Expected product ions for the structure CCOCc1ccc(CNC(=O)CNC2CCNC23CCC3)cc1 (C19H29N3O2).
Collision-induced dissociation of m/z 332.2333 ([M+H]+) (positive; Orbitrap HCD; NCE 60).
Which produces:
110.0961 ... 1.00
82.0648 ... 0.33
81.0695 ... 0.14
93.0695 ... 0.10
69.0695 ... 0.09
105.0695 ... 0.05
67.0539 ... 0.05
68.0491 ... 0.05
91.0538 ... 0.05
55.0540 ... 0.03
79.0539 ... 0.03
69.0570 ... 0.02
108.0804 ... 0.02
95.0488 ... 0.02
